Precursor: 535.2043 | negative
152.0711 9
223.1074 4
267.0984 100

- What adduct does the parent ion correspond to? [2M-H]-
- Composition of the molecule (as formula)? C12H16N2O5
- Exercise: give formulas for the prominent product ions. 267.0984 C12H15N2O5-, 223.1074 C11H15N2O3-, 152.0711 C8H10NO2-
- Assigned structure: CC(NC(=O)c1coc(C2CCOCC2)n1)C(=O)O
- Which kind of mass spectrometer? Bruker timsTOF Pro 2
- Which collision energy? 20/40/60 eV combined
- Collision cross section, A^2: 225.7
